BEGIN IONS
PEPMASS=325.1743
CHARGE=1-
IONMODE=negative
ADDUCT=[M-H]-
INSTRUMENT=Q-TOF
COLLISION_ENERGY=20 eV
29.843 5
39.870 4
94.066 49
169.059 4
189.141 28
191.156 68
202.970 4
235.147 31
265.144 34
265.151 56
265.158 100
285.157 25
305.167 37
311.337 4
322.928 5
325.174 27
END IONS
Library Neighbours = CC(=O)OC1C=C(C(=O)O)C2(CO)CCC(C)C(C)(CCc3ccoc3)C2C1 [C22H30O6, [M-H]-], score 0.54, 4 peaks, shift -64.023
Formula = C14H25F3N2O3
Smiles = CC(C)(C)CC(CO)NC(=O)C1COCCN1CC(F)(F)F
